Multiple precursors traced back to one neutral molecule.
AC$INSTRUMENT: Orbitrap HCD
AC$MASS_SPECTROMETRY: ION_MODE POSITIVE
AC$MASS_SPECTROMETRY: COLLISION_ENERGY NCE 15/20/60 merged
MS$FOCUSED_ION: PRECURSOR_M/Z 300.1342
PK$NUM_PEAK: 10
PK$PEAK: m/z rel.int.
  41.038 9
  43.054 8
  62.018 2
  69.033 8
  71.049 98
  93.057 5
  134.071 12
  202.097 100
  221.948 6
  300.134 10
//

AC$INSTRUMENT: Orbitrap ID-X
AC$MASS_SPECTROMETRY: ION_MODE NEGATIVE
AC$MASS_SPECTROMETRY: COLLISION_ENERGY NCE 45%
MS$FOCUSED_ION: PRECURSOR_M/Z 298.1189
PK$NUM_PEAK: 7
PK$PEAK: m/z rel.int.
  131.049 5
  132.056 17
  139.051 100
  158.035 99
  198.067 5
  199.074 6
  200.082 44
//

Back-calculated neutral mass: 299.1269 from 300.1342 as [M+H]+; 299.1262 from 298.1189 as [M-H]-.
{"formula": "C16H17N3O3", "fragments": "from the [M+H]+ precursor, 202.097 C11H12N3O+; 134.071 C7H8N3+; 71.049 C4H7O+; 43.054 C3H7+; 41.038 C3H5+", "smiles": "O=C(Nc1cccc(-c2noc(C3CCCO3)n2)c1)C1CC1"}
